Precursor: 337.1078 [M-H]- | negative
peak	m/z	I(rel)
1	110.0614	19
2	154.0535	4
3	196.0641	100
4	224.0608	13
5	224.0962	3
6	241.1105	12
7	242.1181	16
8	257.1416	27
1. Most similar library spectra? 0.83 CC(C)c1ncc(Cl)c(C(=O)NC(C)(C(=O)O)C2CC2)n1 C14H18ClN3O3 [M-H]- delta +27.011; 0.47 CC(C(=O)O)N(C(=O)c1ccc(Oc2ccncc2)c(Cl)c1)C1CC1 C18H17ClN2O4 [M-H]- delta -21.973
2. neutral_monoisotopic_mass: 338.1146
3. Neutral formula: C15H19ClN4O3
4. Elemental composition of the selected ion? C15H18ClN4O3-
5. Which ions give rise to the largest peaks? 257.1416 C14H17N4O-, 224.0608 C10H11ClN3O-, 196.0641 C9H11ClN3-, 110.0614 C6H8NO-
6. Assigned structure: CC(NC(=O)c1nc(N2CCCC2)ncc1Cl)(C(=O)O)C1CC1
7. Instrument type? Bruker timsTOF Pro 2
8. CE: 40 eV
9. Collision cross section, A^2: 184.8
